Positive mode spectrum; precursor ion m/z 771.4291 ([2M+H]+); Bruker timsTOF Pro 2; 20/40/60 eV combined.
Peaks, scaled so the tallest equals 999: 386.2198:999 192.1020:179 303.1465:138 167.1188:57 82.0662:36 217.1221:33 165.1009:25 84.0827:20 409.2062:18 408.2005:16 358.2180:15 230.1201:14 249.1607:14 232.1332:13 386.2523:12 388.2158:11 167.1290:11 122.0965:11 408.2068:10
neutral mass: 385.2114
precursor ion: C40H55N10O6+
fragments: 386.2198 C20H28N5O3+, 303.1465 C15H19N4O3+, 192.1020 C11H14NO2+, 82.0662 C5H8N+
formula: C20H27N5O3
rdbe: 10
smiles: COc1cc2c(cc1OC)CN(C(=O)c1nnn(C3CCNCC3)c1C)CC2
